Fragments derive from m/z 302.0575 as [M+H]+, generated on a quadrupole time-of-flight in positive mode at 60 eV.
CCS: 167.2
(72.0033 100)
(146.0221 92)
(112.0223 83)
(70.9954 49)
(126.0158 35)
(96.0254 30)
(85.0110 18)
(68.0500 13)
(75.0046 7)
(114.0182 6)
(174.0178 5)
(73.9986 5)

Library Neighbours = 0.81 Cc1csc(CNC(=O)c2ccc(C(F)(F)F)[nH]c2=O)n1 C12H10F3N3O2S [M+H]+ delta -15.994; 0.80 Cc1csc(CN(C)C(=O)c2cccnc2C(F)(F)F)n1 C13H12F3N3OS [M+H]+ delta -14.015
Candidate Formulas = C15H12NO4P (-0.6 ppm), C16H12ClNO3 (-1.2 ppm), C12H10F3N3OS (+1.8 ppm); 56 CHNOPSFCl formulas within 10 ppm
Formula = C12H10F3N3OS
Fragments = 146.0221 C6H3F3N+
Smiles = c1nc(C(F)(F)F)ccc1C(=O)NCc1nc(C)cs1
